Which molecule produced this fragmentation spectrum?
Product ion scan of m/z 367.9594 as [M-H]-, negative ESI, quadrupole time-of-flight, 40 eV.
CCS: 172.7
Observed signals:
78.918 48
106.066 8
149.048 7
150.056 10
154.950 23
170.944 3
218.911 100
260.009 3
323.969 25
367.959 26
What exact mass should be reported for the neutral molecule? 368.9670
Write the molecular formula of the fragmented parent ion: C14H11BrNO4S-
Formula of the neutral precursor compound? C14H12BrNO4S
Unsaturation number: 9
Which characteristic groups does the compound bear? carboxylic acid, aniline nitrogen, sulfonamide, benzene ring, aryl bromide
Tentative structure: Cc1cc(C(=O)O)ccc1NS(=O)(=O)c1cccc(Br)c1
